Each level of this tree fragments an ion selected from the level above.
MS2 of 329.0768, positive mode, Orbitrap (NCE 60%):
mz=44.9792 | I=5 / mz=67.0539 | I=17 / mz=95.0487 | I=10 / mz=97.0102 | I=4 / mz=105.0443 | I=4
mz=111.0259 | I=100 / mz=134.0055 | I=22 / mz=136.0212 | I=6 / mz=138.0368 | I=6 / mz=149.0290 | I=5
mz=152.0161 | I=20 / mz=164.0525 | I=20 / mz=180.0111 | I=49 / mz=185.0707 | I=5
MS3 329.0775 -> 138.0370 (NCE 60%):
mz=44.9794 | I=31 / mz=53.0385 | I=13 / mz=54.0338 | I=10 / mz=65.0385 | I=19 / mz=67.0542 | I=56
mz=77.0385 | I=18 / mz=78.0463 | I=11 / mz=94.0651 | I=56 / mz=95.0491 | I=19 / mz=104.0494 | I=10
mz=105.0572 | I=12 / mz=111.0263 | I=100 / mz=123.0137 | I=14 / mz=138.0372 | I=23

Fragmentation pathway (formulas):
C17H17N2OS2+ -(C10H9NOS)-> C7H8NS+
ADDUCT: [M+H]+
FORMULA: C17H16N2OS2
SMILES: O=C(c1nc2ccccc2s1)N(CCc1cccs1)C1CC1
